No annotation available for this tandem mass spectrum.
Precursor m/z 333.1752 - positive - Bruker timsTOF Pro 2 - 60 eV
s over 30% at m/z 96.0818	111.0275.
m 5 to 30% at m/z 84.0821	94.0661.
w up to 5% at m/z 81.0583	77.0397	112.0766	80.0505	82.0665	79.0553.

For [M+H]+ the neutral molecule weighs 333.1752 - 1.0073 = 332.1679.
formula_candidates=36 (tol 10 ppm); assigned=C17H24N4OS; error=+2.5 ppm; rdbe=8
Top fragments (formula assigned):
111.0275 C6H7S+, loss of C11H18N4O
96.0818 C6H10N+, loss of C11H15N3OS
94.0661 C6H8N+, loss of C11H17N3OS
84.0821 C5H10N+, loss of C12H15N3OS
81.0583 C5H7N+, loss of C12H18N3OS
Structural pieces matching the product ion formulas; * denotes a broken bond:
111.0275 *CCc1ccsc1
96.0818 *CC1CCCN1C*
94.0661 *CC1CCCN1C*
Final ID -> C1CC(Cn2cc(C)cn2)N(CC(=O)NCCc2ccsc2)C1 | C17H24N4OS
